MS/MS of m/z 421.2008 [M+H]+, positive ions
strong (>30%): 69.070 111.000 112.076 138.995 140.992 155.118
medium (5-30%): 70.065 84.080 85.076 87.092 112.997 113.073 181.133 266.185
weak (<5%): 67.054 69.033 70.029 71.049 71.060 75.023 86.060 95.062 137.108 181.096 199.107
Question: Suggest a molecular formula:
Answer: C21H29ClN4O3
Question: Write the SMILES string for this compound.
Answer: O=C(NCCCC(=O)N1CCN(C(=O)N2CCCCC2)CC1)c1ccc(Cl)cc1
Question: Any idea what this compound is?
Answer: 4-chloro-N-{4-oxo-4-[4-(piperidine-1-carbonyl)piperazin-1-yl]butyl}benzamide
Question: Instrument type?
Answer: Bruker timsTOF Pro 2
Question: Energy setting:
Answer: 60 eV
Question: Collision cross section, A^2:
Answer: 196.6
